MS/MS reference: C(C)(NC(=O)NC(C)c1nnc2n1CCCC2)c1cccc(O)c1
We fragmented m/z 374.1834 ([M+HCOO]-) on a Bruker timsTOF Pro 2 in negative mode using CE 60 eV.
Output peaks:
- 93.0348;0.188
- 118.0281;0.063
- 119.0506;1.000
- 133.0637;0.075
- 136.0766;0.720
- 136.0852;0.140
- 162.0605;0.047
